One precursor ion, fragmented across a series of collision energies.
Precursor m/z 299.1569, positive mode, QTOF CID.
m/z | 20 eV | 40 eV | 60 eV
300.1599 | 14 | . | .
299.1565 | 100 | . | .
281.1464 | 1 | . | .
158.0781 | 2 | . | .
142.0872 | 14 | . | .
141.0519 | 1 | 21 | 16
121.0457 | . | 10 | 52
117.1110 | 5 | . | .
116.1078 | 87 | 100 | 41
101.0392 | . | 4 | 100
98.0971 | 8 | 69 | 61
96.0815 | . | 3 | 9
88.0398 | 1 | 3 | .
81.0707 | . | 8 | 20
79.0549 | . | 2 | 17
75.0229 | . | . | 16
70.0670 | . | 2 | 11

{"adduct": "[M+H]+", "fragments": "142.0872 C7H12NO2+, 141.0519 C8H7F2+, 116.1078 C6H14NO+, 98.0971 C6H12N+, 81.0707 C6H9+, 75.0229 C6H3+, 70.0670 C4H8N+", "formula": "C15H20F2N2O2", "smiles": "C(Cc1cc(F)ccc1F)NC(=O)N1CCCC(CO)C1"}
